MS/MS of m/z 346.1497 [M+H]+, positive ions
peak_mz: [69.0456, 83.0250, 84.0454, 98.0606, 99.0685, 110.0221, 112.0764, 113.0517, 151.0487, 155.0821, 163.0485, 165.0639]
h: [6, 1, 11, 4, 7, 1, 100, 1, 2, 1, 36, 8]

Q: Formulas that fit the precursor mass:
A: C11H28ClN5OS2 (+0.1 ppm), C13H25F2NO5S (+0.8 ppm), C9H24FN7O2S2 (+2.1 ppm), C14H18F3N5O2 (+3.4 ppm), C14H27ClF2NO2P (-3.4 ppm); 56 CHNOPSFCl formulas within 10 ppm
Q: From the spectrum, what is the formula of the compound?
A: C14H18F3N5O2
Q: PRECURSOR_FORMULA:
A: C14H19F3N5O2+
Q: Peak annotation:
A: 165.0639 C6H8F3N2+; 163.0485 C6H6F3N2+; 112.0764 C6H10NO+; 84.0454 C4H6NO+; 69.0456 C3H5N2+
Q: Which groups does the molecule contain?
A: tertiary amine, morpholine, imidazole, trifluoromethyl
Q: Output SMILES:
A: Cc1noc(C2C(C)OCCN2Cc2nccn2CC(F)(F)F)n1
Q: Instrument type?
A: Bruker timsTOF Pro 2
Q: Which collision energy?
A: 60 eV
Q: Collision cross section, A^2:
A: 170.7
